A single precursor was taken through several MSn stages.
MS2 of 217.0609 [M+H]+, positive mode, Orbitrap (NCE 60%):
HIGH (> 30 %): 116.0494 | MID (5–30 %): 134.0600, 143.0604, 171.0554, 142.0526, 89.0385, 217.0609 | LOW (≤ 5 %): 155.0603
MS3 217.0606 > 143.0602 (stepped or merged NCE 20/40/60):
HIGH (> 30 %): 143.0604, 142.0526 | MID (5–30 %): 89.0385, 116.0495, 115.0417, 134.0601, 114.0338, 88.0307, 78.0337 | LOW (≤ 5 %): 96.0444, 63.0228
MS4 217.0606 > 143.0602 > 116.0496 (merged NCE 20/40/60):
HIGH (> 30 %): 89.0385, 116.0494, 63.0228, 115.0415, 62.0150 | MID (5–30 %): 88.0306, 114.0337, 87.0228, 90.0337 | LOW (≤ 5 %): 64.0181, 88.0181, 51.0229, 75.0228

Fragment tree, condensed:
C11H9N2O3+ -(C2H2O3)-> C9H7N2+ -(CHN)-> C8H6N+
Question: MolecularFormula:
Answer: C11H8N2O3
Question: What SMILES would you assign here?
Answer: O=C(O)c1ccc(-c2ccccn2)[nH]c1=O
